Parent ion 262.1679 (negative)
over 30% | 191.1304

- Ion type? [M-H]-
- Candidate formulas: C13H21N5O (+2.2 ppm), C10H22FN5O2 (-2.2 ppm), C11H26N3O2P (-4.1 ppm); 5 CHNOPSFCl formulas within 5 ppm
- Formula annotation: C13H21N5O
- SMILES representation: O=C(NCC)N1CC(c2n[nH]c(C)n2)C(C2CC2)C1
- Which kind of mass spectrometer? Orbitrap ID-X
- Energy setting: NCE 20%
